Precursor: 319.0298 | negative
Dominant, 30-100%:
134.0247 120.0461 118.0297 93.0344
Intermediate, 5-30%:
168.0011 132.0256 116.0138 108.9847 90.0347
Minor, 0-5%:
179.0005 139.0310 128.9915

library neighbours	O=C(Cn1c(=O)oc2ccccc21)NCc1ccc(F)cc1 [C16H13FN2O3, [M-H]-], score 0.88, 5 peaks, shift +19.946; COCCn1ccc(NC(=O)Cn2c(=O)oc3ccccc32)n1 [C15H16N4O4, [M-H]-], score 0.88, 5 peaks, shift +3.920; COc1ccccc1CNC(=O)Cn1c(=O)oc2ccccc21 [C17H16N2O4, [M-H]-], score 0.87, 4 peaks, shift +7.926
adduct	[M-H]-
candidate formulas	C9H14F2O8S (-2.1 ppm), C15H10ClFN2O3 (+2.1 ppm), C12H17Cl2F3S (-2.9 ppm), C12H10F2O8 (+8.4 ppm); 95 CHNOPSFCl formulas within 10 ppm
formula	C15H10ClFN2O3
fragments	168.0011 C8H4ClFN-, 134.0247 C7H4NO2-, 132.0256 C8H3FN-, 118.0297 C7H4NO-, 108.9847 C6H2Cl-
name	N-(4-chloro-2-fluorophenyl)-2-(2-oxo-2,3-dihydro-1,3-benzoxazol-3-yl)acetamide
smiles	O=C(Cn1c(=O)oc2ccccc21)Nc1ccc(Cl)cc1F
instrument	Bruker timsTOF Pro 2
collision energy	60 eV
ccs	169.2
